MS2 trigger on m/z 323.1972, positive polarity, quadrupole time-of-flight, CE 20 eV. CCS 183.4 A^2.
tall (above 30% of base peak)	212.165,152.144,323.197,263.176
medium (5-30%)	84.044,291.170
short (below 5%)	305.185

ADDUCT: [M+H]+
NEUTRAL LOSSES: CH4O (methanol) to 291.170
FORMULA: C17H26N2O4
SMILES: COC(=O)C1CC(C2CCCCC2)CN1C(=O)C1CCC(=O)N1
NAME: methyl 4-cyclohexyl-1-(5-oxopyrrolidine-2-carbonyl)pyrrolidine-2-carboxylate
